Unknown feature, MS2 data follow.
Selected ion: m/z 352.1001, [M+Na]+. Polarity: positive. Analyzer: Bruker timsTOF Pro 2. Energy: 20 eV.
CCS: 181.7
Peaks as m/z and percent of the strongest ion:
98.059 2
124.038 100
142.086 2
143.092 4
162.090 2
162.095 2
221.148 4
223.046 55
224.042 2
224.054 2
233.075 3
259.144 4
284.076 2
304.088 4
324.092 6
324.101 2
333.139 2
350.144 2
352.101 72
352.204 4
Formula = C13H14F3N5O2
Smiles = CC(CO)NC(=O)Nc1cn(-c2ccccc2C(F)(F)F)nn1
Name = 3-(1-hydroxypropan-2-yl)-1-{1-[2-(trifluoromethyl)phenyl]-1H-1,2,3-triazol-4-yl}urea
